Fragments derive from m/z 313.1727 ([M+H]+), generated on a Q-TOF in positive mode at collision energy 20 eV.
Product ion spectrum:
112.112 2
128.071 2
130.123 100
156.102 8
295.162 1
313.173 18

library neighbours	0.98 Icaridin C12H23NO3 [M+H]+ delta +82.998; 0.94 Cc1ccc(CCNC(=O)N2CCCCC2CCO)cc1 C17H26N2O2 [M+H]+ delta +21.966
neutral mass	312.1649
formula	C16H22F2N2O2
fragments	156.102 C8H14NO2+, 130.123 C7H16NO+
smiles	O=C(NCCc1ccc(F)cc1F)N1CCCCC1CCO
